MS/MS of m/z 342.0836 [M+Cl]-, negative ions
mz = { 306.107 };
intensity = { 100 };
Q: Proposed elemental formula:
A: C12H16F3N3O3
Q: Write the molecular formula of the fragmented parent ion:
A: C12H16ClF3N3O3-
Q: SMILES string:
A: C(=O)(NC1(CCO)CCOC1)c1n[nH]c(C(F)(F)F)c1C
Q: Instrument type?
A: Orbitrap ID-X
Q: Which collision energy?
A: NCE 20%
